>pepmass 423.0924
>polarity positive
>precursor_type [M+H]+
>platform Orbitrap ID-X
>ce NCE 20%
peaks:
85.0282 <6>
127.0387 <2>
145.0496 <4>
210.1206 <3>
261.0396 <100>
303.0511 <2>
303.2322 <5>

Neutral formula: C19H18O11. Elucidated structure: O=c1c2c(O)cc(OC3OC(CO)C(O)C(O)C3O)cc2oc2c(O)ccc(O)c12.
